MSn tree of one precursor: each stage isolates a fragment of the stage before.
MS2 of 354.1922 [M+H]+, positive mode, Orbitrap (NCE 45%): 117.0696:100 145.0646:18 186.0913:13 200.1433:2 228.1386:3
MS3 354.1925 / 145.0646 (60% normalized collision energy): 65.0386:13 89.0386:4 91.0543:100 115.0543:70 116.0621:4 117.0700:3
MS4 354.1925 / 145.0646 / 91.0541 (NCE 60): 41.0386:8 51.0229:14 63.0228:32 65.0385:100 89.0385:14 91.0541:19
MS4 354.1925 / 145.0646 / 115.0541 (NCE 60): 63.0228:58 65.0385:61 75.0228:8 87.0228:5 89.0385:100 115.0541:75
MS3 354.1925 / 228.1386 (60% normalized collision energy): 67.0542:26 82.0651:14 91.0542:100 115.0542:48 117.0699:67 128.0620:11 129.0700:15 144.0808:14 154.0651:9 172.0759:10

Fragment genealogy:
C19H24N5O2+, minus C9H15N5O gives C10H9O+, minus C3H2O gives C7H7+
C19H24N5O2+, minus C9H15N5O gives C10H9O+, minus CH2O gives C9H7+
C19H24N5O2+, minus C4H6N4O gives C15H18NO+
1. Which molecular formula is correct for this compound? C19H23N5O2
2. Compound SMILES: NC(=O)c1ncn(C2CCN(C(=O)C3(c4ccccc4)CC3)CC2)c1N
